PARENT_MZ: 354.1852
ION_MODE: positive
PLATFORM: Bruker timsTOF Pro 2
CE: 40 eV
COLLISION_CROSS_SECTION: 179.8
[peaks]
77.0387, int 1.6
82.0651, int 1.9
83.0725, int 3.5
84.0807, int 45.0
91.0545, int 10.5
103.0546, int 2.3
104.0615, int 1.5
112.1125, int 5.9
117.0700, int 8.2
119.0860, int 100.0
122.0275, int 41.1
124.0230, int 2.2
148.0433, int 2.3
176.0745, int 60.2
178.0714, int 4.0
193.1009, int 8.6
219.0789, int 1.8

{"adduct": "[M+H]+", "neutral_mass": "353.1773", "candidate_formulas": "C17H27N3O3S (+1.7 ppm), C15H32NO4PS (-3.0 ppm), C15H29FNO5P (+3.4 ppm), C19H28ClNO3 (+6.1 ppm); 43 CHNOPSFCl formulas within 10 ppm", "formula": "C17H27N3O3S", "precursor_ion": "C17H28N3O3S+", "fragments": "176.0745 C7H14NO2S+, 122.0275 C3H8NO2S+, 119.0860 C9H11+, 91.0545 C7H7+, 84.0807 C5H10N+", "smiles": "CCS(=O)(=O)N1CCC(NC(=O)NC(C)c2ccccc2C)CC1"}
